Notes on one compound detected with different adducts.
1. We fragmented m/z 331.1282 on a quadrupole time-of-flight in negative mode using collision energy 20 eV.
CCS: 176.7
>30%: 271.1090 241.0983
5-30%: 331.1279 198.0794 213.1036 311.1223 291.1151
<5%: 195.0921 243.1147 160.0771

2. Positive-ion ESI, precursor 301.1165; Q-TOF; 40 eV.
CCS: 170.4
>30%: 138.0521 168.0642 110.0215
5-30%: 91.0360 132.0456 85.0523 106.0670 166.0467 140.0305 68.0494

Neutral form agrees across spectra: 332.1355 from 331.1282 as [M-H]-; 332.1354 from 301.1165 as [M+H-CH3OH]+.
{"formula": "C15H19F3N2O3", "fragments": "from the [M+H-CH3OH]+ precursor, 168.0642 C6H9F3NO+; 138.0521 C5H7F3N+; 110.0215 C3H3F3N+; 91.0360 C4H5F2+; 85.0523 C4H7NO+", "smiles": "COCc1cccc(NC(=O)C2COCCN2CC(F)(F)F)c1", "name": "N-[3-(methoxymethyl)phenyl]-4-(2,2,2-trifluoroethyl)morpholine-3-carboxamide"}
